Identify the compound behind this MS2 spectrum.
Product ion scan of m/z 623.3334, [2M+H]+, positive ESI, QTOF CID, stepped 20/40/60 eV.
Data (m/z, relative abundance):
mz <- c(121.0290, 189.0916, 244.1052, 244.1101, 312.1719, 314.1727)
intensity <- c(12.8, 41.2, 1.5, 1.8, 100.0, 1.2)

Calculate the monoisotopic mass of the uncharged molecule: 311.1634. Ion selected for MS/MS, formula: C36H43N6O4+. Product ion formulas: 312.1719 C18H22N3O2+; 189.0916 C12H13O2+; 121.0290 C7H5O2+. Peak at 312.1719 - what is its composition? C18H22N3O2+. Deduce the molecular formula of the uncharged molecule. C18H21N3O2. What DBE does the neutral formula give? 10. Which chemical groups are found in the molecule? amide; benzene ring; pyrazole. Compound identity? 5-[3-(cyclopentyloxy)benzoyl]-1H,4H,5H,6H,7H-pyrazolo[4,3-c]pyridine. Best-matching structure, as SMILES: O=C(c1cccc(OC2CCCC2)c1)N1CCc2[nH]ncc2C1.
